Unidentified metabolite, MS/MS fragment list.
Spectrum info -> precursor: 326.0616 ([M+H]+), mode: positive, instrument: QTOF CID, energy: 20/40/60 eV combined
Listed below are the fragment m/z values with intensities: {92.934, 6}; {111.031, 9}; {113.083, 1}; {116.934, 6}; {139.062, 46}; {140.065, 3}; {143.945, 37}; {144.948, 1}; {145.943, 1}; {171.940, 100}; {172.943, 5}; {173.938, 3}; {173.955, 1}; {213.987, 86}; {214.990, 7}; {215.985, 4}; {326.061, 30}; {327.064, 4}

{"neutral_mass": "325.0538", "formula": "C12H16BrN5O", "smiles": "CCn1cnnc1NC(=O)c1cc(Br)cn1C(C)C"}
